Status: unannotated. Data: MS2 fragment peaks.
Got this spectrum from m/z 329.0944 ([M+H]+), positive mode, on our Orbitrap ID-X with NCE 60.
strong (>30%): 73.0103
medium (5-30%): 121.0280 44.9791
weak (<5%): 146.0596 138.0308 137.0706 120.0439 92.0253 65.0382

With [M+H]+ as the ion type, we get M = 329.0944 - 1.0073 = 328.0871.
41 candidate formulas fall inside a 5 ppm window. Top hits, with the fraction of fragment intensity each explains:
C11H17N6O2PS 0.0 ppm, 99%
C17H16N2O3S -3.2 ppm, 100%
C8H18FN6O3PS -3.5 ppm, 100%
Equal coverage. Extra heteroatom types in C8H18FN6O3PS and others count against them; C17H16N2O3S stands (-3.2 ppm, RDBE 11).
The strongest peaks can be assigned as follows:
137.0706 C7H9N2O+, loss of C10H8O2S
121.0280 C7H5O2+, loss of C10H12N2OS
120.0439 C7H6NO+, loss of C10H11NO2S
73.0103 C3H5S+, loss of C14H12N2O3
44.9791 CHS+, loss of C16H16N2O3
The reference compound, O=C(NN=Cc1cccc(OC2CSC2)c1)c1ccccc1O, has the formula C17H16N2O3S.
